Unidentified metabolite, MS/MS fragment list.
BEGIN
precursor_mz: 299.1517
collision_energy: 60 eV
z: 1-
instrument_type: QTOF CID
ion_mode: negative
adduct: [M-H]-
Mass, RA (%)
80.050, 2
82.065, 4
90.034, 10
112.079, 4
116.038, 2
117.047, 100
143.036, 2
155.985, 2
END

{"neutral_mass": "300.1586", "fragments": "117.047 C7H5N2-, 112.079 C6H10NO-, 82.065 C5H8N-", "formula": "C16H20N4O2", "rdbe": "9", "groups": "amide; lactam; benzene ring; pyrazole", "smiles": "O=C(NCCN1CCCCCC1=O)c1cccc2cn[nH]c12"}
